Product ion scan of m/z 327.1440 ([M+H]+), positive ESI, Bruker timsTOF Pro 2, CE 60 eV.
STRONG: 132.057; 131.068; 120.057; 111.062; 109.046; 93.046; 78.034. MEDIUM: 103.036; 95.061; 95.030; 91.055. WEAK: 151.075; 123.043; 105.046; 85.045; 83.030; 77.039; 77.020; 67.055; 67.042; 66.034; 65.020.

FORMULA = C15H17F3N4O
PRECURSOR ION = C15H18F3N4O+
GROUPS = amide; pyridine; trifluoromethyl
SMILES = O=C(NCc1nnc2ccccn12)C1CCCCC1C(F)(F)F
